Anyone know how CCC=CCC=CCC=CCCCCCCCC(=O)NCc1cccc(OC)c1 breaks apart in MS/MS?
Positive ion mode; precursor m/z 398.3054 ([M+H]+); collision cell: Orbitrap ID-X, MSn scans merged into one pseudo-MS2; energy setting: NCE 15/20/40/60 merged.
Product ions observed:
- 51.023 | 36 [C4H3+];
- 52.031 | 53 [C4H4+];
- 65.038 | 173 [C5H5+];
- 67.054 | 80 [C5H7+];
- 77.038 | 64 [C6H5+];
- 78.046 | 214 [C6H6+];
- 79.054 | 36 [C6H7+];
- 81.070 | 56 [C6H9+];
- 91.054 | 260 [C7H7+];
- 94.041 | 26 [C6H6O+];
- 95.049 | 47 [C6H7O+];
- 95.086 | 38 [C7H11+];
- 109.065 | 38 [C7H9O+];
- 121.065 | 1000 [C8H9O+];
- 136.076 | 113 [C8H10NO+];
- 138.091 | 218 [C8H12NO+];
- 261.222 | 41 [C18H29O+];
- 398.306 | 117 [C26H40NO2+]
